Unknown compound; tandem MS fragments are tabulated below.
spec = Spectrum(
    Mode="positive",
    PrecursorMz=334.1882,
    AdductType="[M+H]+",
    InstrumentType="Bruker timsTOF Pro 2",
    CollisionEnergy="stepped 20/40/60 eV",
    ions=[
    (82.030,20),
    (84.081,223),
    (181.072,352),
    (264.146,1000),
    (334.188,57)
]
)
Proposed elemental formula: C16H23N5O3. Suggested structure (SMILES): CC(C)C(=O)N1CCC(Nc2c(C#N)c(=O)n(C)c(=O)n2C)CC1.
